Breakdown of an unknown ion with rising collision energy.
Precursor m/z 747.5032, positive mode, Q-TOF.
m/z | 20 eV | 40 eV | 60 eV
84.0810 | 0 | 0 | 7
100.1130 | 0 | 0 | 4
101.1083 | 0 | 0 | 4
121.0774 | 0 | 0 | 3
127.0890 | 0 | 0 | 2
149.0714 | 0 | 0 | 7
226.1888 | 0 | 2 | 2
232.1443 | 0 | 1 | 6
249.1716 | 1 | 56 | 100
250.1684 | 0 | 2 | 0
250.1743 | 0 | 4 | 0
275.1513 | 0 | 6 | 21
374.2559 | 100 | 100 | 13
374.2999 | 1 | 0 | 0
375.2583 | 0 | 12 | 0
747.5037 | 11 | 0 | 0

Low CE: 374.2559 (C20H32N5O2+) most intense. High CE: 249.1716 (C13H21N4O+) most intense.
Which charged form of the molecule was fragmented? [2M+H]+
Best-fit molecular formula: C20H31N5O2
Which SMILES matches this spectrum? O=C(NC1CCCCC1)NC1CCN(C(=O)C2CCc3[nH]ncc3C2)CC1
